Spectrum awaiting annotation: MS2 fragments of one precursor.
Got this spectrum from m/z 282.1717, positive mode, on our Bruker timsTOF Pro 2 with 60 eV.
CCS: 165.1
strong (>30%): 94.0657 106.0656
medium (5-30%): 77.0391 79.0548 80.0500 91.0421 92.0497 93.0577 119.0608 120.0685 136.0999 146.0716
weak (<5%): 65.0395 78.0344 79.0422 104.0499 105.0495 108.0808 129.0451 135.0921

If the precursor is [M+H]+, then M = 282.1717 - 1.0073 = 281.1644 Da.
Got 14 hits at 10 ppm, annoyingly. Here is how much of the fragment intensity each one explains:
C16H19N5 +1.3 ppm, 98%
C13H20FN5O -2.7 ppm, 97%
C15H24ClN3 -5.2 ppm, 92%
Parsimony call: C16H19N5 (+1.3 ppm, RDBE 10) beats C13H20FN5O, which covers the fragments equally but needs more heteroatom kinds.
Which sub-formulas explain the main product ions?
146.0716 C8H8N3+, loss of C8H12N2
120.0685 C7H8N2+, loss of C9H12N3
119.0608 C7H7N2+, loss of C9H13N3
106.0656 C7H8N+, loss of C9H12N4
94.0657 C6H8N+, loss of C10H12N4
93.0577 C6H7N+, loss of C10H13N4
92.0497 C6H6N+, loss of C10H14N4
91.0421 C6H5N+, loss of C10H15N4
77.0391 C6H5+, loss of C10H15N5; phenyl
Bond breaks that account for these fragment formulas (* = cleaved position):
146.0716 *Nc1nc2ccccc2n1C
120.0685 *c1cccc(N(C)C)n1
119.0608 *c1cccc(N(C)C)n1
94.0657 *Cc1cccc(*)n1
Match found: C16H19N5 / CN(C)c1cccc(CNc2nc3ccccc3n2C)n1
